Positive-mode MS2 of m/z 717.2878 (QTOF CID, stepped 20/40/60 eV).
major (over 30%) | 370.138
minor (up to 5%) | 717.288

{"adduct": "[2M+Na]+", "formula": "C17H21N3O5"}
